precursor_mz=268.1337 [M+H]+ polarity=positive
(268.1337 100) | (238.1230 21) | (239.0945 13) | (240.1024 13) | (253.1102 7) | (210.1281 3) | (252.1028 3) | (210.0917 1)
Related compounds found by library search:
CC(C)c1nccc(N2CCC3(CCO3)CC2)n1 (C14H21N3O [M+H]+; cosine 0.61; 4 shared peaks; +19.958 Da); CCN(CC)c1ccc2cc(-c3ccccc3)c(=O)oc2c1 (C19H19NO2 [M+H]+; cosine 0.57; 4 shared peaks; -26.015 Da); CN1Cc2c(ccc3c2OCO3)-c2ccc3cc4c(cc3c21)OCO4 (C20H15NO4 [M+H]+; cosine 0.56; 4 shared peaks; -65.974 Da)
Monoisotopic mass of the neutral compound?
267.1259
Neutral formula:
C17H17NO2
Name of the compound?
HLY78
What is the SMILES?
c12cc3c(cc1-c1cccc(CC)c1N(C)C2)OCO3
MS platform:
Orbitrap ID-X
Energy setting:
20% (normalized)
